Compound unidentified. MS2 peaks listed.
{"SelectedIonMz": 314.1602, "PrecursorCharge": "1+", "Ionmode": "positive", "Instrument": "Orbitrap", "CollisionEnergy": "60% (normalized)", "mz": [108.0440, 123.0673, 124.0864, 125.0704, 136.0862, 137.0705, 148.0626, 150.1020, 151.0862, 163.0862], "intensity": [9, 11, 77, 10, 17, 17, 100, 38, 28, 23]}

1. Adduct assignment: [M+H]+
2. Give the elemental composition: C16H19N5O2
3. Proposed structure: COc1cc(N2CCN(c3nc(C)cc(C)n3)CC2=O)ccn1
